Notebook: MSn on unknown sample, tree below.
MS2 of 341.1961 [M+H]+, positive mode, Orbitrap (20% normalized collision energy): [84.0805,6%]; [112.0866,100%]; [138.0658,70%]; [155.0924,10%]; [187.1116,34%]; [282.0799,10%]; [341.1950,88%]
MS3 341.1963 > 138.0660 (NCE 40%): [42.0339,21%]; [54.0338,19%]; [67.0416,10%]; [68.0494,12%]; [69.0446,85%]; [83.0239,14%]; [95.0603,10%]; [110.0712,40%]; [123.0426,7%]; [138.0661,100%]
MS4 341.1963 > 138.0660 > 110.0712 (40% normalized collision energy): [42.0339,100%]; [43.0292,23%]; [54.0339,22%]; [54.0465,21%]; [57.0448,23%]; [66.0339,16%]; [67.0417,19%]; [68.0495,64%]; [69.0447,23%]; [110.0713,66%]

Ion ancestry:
C19H25N4O2+ -(C13H17NO)-> C6H8N3O+ -(CO)-> C5H8N3+
Which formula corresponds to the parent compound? C19H24N4O2. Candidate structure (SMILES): Cc1cc(NC(=O)NC2CC3(CCCC3)Oc3ccccc32)n(C)n1.
